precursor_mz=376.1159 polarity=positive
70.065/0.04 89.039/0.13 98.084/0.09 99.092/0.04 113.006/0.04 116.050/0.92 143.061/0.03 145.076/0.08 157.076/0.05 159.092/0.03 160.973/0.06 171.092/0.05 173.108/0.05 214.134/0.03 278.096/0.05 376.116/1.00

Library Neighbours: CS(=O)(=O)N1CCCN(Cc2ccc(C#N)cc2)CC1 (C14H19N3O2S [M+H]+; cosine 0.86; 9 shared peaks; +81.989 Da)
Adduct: [M+H]+
Candidate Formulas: C18H21N3O2S2 (+2.9 ppm), C12H24Cl2FN5OS (+6.3 ppm), C17H20F3NO3S (-7.9 ppm); 112 CHNOPSFCl formulas within 10 ppm
Formula: C18H21N3O2S2
Smiles: Cc1ccc(S(=O)(=O)N2CCCN(Cc3ccc(C#N)cc3)CC2)s1
Instrument: Bruker timsTOF Pro 2
Collision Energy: stepped 20/40/60 eV
Ccs: 189.3
